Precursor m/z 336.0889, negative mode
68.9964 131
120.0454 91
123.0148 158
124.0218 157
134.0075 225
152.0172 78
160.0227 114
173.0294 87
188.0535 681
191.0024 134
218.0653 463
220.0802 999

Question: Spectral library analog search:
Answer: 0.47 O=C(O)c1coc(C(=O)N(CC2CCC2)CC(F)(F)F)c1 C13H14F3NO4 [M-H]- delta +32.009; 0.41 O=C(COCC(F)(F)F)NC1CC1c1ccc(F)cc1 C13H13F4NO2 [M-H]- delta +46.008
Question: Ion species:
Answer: [M-H]-
Question: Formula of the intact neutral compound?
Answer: C14H18F3NO3S
Question: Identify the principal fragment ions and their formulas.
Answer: 220.0802 C12H14NOS-; 188.0535 C11H10NS-; 152.0172 C7H6NOS-; 123.0148 C6H5NS-; 68.9964 CF3-
Question: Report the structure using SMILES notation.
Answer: c1(NCC2(CO)CCOCC2)ccccc1S(=O)C(F)(F)F
Question: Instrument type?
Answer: Bruker timsTOF Pro 2
Question: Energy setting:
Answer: 40 eV
Question: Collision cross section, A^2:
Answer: 168.4
